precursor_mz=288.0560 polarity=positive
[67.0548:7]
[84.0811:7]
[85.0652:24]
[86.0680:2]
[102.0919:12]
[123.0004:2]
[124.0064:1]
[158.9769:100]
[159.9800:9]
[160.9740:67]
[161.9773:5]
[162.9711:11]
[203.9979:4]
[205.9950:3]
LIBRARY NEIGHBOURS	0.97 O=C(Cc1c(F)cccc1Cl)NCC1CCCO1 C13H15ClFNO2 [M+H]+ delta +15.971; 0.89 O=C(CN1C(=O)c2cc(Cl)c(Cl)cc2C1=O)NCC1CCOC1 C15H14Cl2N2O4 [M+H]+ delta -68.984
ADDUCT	[M+H]+
FORMULA	C13H15Cl2NO2
PRECURSOR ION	C13H16Cl2NO2+
FRAGMENTS	158.9769 C7H5Cl2+, 102.0919 C5H12NO+, 85.0652 C5H9O+, 84.0811 C5H10N+, 67.0548 C5H7+
NAME	2-(2,4-dichlorophenyl)-N-[(oxolan-2-yl)methyl]acetamide
SMILES	O=C(Cc1ccc(Cl)cc1Cl)NCC1CCCO1
INSTRUMENT	Bruker timsTOF Pro 2
COLLISION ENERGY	40 eV
CCS	163.1
